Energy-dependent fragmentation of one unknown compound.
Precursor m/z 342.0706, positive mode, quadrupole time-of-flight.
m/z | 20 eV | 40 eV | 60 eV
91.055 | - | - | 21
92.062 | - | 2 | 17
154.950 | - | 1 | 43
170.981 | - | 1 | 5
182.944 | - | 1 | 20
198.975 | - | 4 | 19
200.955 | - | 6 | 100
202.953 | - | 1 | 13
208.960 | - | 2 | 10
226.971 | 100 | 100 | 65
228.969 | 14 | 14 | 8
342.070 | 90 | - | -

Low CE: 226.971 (C9H8BrO2+) most intense. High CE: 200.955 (C7H6BrO2+) most intense.
{"adduct": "[M+H]+", "formula": "C15H20BrNO3", "smiles": "OCC1CCN(Cc2cc3c(cc2Br)OCCO3)CC1"}
